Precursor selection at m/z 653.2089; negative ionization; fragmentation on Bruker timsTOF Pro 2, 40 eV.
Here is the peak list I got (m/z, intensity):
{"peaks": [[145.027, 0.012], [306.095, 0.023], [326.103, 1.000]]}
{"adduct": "[2M-H]-", "formula": "C16H16F3NO3", "precursor_ion": "C32H31F6N2O6-", "smiles": "O=C(O)C1CC2CCC1N(C(=O)c1ccc(C(F)F)cc1F)C2", "name": "2-[4-(difluoromethyl)-2-fluorobenzoyl]-2-azabicyclo[2.2.2]octane-6-carboxylic acid"}
